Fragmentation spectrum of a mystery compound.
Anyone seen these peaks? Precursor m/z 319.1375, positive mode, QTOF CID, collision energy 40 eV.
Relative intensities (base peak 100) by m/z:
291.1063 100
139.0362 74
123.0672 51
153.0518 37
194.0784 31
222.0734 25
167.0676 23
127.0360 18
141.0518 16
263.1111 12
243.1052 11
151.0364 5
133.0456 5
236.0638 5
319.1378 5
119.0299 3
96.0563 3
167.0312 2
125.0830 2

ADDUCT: [M+H]+
FORMULA: C16H16F2N4O
SMILES: O=C(N1CCn2ncnc2C1)C1(c2ccc(F)cc2F)CCC1
NAME: 7-[1-(2,4-difluorophenyl)cyclobutanecarbonyl]-5H,6H,7H,8H-[1,2,4]triazolo[1,5-a]pyrazine
